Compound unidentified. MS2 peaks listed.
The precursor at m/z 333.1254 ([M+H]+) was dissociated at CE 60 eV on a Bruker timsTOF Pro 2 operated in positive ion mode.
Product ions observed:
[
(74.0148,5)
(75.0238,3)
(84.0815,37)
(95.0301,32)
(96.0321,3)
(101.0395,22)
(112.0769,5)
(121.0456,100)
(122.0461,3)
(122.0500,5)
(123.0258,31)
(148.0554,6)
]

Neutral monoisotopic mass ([M+H]+): 333.1254 - 1.0073 = 332.1181 Da
Of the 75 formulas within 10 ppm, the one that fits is C17H17FN2O4 (+2.7 ppm, RDBE 10).
Fragment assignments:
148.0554 C9H7FN+, loss of C8H11NO4
112.0769 C6H10NO+, loss of C11H8FNO3
95.0301 C6H4F+, loss of C11H14N2O4
84.0815 C5H10N+, loss of C12H8FNO4; tetrahydropyridinium (piperidine type)
74.0148 C6H2+, loss of C11H16FN2O4
Taken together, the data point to O=C(O)C1CCCN(C(=O)Cc2coc(-c3ccc(F)cc3)n2)C1 (C17H17FN2O4).
